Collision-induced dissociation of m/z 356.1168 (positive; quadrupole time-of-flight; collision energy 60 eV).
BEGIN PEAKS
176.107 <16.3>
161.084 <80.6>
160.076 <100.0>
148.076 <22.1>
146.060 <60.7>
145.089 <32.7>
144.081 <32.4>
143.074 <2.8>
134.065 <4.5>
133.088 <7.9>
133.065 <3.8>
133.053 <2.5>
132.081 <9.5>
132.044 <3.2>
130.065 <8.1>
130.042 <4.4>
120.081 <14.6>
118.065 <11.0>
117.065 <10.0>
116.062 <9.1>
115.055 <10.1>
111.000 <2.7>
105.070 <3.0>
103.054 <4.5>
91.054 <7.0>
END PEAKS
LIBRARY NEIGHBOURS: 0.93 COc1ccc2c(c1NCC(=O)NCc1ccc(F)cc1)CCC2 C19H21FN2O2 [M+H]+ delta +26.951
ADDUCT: [M+H]+
FORMULA: C19H18ClN3O2
GROUPS: methoxy, aniline nitrogen, benzene ring, aryl chloride
NAME: N-{[5-(2-chlorophenyl)-1,3,4-oxadiazol-2-yl]methyl}-5-methoxy-2,3-dihydro-1H-inden-4-amine
SMILES: COc1ccc2c(c1NCc1nnc(-c3ccccc3Cl)o1)CCC2
